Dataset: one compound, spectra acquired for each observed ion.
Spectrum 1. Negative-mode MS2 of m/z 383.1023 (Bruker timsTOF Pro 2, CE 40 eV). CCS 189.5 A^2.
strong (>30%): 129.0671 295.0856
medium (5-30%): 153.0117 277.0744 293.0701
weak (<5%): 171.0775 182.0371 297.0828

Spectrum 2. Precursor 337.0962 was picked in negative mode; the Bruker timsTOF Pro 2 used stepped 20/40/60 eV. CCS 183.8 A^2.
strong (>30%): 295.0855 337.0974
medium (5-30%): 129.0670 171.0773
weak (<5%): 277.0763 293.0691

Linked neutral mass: 338.1041 from 383.1023 as [M+HCOO]-; 338.1035 from 337.0962 as [M-H]-
Formula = C16H19ClN2O4
Fragments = from the [M-H]- precursor, 295.0855 C14H16ClN2O3-, 293.0691 C14H14ClN2O3-, 171.0773 C7H11N2O3-, 129.0670 C5H9N2O2-
Smiles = CC(=O)N1CC(O)CC1C(=O)NCc1cc(Cl)cc2c1OCC2
